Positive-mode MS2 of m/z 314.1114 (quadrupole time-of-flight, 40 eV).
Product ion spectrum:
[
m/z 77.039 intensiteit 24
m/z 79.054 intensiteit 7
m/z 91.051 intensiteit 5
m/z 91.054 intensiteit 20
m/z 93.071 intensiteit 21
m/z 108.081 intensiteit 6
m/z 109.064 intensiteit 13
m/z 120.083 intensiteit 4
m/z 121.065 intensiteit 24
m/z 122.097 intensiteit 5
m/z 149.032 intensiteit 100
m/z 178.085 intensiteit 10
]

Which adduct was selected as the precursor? [M+H-H2O]+
Which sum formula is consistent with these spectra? C14H16F3N3O3
Compound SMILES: O=C(O)C1CC12CCN(C(=O)Cn1ccc(C(F)(F)F)n1)CC2
